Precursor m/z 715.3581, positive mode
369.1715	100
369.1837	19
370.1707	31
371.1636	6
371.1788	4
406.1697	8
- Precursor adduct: [2M+Na]+
- Composition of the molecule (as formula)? C18H26N4OS
- Major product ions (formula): 369.1715 C18H26N4NaOS+
- IHD? 8
- Which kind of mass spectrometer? Bruker timsTOF Pro 2
- Which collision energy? stepped 20/40/60 eV
